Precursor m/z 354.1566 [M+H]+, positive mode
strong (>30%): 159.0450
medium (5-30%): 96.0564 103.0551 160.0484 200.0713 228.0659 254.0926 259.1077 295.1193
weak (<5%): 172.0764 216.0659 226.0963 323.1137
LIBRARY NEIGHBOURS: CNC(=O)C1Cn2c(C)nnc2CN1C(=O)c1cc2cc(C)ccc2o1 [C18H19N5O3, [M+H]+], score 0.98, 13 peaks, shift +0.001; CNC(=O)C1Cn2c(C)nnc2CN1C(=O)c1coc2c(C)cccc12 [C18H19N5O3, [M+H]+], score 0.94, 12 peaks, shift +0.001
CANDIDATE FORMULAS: C15H28FNO3S2 (-0.4 ppm), C11H24F4N3O3P (+0.5 ppm), C18H19N5O3 (+1.5 ppm), C14H25ClFN3O4 (-6.9 ppm); 53 CHNOPSFCl formulas within 10 ppm
FORMULA: C18H19N5O3
SMILES: o1c(C(=O)N2Cc3nnc(C)n3CC2C(=O)NC)cc2cccc(C)c12
INSTRUMENT: Bruker timsTOF Pro 2
COLLISION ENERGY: 40 eV
CCS: 186.7
